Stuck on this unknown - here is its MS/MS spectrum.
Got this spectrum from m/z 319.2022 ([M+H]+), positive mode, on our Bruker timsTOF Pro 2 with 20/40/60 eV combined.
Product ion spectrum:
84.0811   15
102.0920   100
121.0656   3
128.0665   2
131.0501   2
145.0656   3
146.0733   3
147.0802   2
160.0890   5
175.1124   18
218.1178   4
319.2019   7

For [M+H]+ the neutral molecule weighs 319.2022 - 1.0073 = 318.1949.
10 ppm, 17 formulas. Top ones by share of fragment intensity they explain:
C18H26N2O3 +1.8 ppm, 99%
C12H27N6O2P +5.1 ppm, 84%
C11H23FN8O2 +6.7 ppm, 96%
C13H24F2N6O -9.6 ppm, 82%
Fragment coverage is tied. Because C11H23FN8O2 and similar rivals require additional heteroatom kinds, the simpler C18H26N2O3 is chosen (+1.8 ppm; RDBE 7).
Which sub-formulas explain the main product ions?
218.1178 C13H16NO2+, loss of C5H11NO
175.1124 C12H15O+, loss of C6H12N2O2
160.0890 C11H12O+, loss of C7H15N2O2
102.0920 C5H12NO+, loss of C13H15NO2
84.0811 C5H10N+, loss of C13H17NO3
Portions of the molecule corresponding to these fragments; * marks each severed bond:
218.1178 *C(=O)NCC1CCCc2cc(OC)ccc21
175.1124 *CC1CCCc2cc(OC)ccc21
160.0890 *C1CCCc2cc(OC)ccc21
102.0920 *N(CCO)C1CC1
Match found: C18H26N2O3 / COc1ccc2c(c1)CCCC2CNC(=O)N(CCO)C1CC1
